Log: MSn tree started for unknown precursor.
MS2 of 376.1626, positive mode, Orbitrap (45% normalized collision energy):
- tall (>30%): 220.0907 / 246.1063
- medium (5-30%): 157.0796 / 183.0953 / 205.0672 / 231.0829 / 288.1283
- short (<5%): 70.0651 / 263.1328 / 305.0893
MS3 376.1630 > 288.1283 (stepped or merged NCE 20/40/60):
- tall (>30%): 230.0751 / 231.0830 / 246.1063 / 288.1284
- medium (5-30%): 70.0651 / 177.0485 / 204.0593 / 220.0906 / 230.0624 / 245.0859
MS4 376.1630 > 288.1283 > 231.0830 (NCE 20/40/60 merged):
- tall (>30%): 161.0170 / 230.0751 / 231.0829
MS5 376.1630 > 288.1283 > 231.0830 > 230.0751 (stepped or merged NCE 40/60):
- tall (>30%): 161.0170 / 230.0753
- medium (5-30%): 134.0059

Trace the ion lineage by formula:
C18H26N5S2+ -(C4H8S)-> C14H18N5S+ -(C2H5N2)-> C12H13N3S+ -(H)-> C12H12N3S+
adduct: [M+H]+
formula: C18H25N5S2
name: MI-3
smiles: s1c(C(C)C)cc2c(N3CCN(C4=NCC(C)(C)S4)CC3)ncnc12
